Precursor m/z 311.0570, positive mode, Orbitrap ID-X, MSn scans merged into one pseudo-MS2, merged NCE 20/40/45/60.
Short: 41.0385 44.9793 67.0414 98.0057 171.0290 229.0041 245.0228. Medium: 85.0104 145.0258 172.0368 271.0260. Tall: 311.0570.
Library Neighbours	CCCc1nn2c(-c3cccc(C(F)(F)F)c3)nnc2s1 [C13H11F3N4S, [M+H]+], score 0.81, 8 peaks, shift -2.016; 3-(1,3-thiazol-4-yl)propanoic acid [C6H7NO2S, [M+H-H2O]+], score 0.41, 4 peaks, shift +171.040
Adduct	[M+H]+
Candidate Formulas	C11H6N10S (-0.1 ppm), C13H9F3N4S (-0.9 ppm), C11H11F4N2O2P (+1.0 ppm), C10H10N6O4S (+4.2 ppm); 45 CHNOPSFCl formulas within 5 ppm
Formula	C13H9F3N4S
Smiles	c1(-c2nnc3sc(C4CC4)nn23)cccc(C(F)(F)F)c1
